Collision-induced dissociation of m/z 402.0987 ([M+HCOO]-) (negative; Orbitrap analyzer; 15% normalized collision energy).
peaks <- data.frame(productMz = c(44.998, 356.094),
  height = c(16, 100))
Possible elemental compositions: C12H19ClF3N5S (+0.9 ppm), C17H18F3NO2S (-1.5 ppm), C10H21ClF4N3O2P (+2.5 ppm); 50 CHNOPSFCl formulas within 5 ppm. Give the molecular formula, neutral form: C17H18F3NO2S. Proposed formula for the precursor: C18H19F3NO4S-. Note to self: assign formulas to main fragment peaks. 356.094 C17H17F3NO2S-. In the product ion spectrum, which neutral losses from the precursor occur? CH2O2 (formic acid from the adduct) to 356.094. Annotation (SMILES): O=C(NCCC(CCO)c1ccsc1)c1cccc(C(F)(F)F)c1.
